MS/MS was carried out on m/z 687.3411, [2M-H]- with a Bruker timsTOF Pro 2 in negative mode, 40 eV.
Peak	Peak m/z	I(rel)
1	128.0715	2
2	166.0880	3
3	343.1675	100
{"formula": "C19H24N2O4", "smiles": "Cc1cccc(N2CC(C(=O)NC3(C(=O)O)CCCC3)CC2=O)c1C"}
